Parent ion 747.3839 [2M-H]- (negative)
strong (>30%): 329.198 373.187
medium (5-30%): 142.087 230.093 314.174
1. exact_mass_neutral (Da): 374.1954
2. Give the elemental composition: C19H26N4O4
3. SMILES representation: O=C(CCc1c(C)nc2c(c1C)c(=O)[nH]n2C)N1CCCC(C(=O)O)C1C
4. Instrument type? Bruker timsTOF Pro 2
5. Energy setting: 60 eV
6. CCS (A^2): 263.1
